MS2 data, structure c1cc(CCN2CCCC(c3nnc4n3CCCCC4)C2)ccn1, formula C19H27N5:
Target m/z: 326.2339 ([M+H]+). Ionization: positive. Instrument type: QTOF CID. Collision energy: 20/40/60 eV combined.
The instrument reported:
strong (above 30% of base peak): 164.1189 190.1344 221.1765 233.1764
medium (5-30%): 96.0814 106.0660 122.0722 134.0722 136.0874 192.1498 326.2340
weak (below 5%): 108.0566 109.0635 137.0949 149.1085 150.1046 152.1187
Ion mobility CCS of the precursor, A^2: 178.1
